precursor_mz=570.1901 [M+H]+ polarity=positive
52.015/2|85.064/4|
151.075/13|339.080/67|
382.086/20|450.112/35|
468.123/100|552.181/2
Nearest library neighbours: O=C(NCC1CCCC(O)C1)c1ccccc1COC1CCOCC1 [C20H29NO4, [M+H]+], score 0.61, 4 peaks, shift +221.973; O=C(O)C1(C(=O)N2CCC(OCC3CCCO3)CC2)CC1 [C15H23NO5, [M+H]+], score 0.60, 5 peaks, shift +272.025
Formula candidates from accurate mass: C28H31N3O8S (-0.6 ppm), C23H31F4N3O7S (+1.7 ppm), C24H39Cl2FN3O3PS (+3.1 ppm), C19H32ClN7O11 (-3.5 ppm); 276 CHNOPSFCl formulas within 5 ppm
Neutral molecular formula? C28H31N3O8S
For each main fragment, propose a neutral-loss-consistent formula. 468.123 C23H22N3O6S+, 450.112 C23H20N3O5S+, 151.075 C9H11O2+, 85.064 C5H9O+
SMILES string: COc1ccccc1C(Cn1c(=O)n(C(C)(C)C(=O)O)c(=O)c2c(C)c(-c3ncco3)sc21)OC1CCOCC1
Any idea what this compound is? Firsocostat
Instrument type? Orbitrap ID-X
CE: NCE 15%
